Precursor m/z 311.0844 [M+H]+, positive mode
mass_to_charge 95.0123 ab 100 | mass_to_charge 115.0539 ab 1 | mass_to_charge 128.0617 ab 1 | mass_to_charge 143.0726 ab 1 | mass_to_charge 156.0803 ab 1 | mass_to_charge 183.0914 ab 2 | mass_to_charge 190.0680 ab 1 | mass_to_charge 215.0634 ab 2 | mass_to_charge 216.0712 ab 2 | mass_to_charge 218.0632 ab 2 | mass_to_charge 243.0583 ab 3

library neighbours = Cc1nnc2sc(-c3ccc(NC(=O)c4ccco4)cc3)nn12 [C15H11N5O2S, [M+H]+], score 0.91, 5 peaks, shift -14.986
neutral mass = 310.0776
candidate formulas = C17H14N2O2S (-1.5 ppm), C19H15ClO2 (+3.4 ppm), C11H20Cl2N4S (-4.7 ppm); 33 CHNOPSFCl formulas within 5 ppm
formula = C17H14N2O2S
smiles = Cn1c2c(sc1=NC(=O)c1ccco1)CCc1ccccc1-2
instrument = Orbitrap ID-X
collision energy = 60% (normalized)
